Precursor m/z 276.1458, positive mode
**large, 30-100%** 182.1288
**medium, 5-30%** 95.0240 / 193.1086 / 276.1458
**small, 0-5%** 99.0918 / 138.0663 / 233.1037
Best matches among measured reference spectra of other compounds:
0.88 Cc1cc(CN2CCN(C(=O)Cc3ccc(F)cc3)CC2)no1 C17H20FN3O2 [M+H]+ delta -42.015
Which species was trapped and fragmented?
[M+H]+
Formulas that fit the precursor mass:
C13H17N5O2 (+1.1 ppm), C10H21ClF3N3 (+3.3 ppm), C8H18ClN9 (+4.2 ppm); 7 CHNOPSFCl formulas within 5 ppm
Formula:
C13H17N5O2
Main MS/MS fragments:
193.1086 C9H13N4O+; 182.1288 C9H16N3O+; 138.0663 C6H8N3O+; 99.0918 C5H11N2+; 95.0240 C4H3N2O+
Substructures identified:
amide, tertiary amine, piperazine, pyrazole
Structure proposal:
Cc1cc(CN2CCN(C(=O)c3cn[nH]c3)CC2)no1
Instrument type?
Orbitrap ID-X
Collision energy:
NCE 20
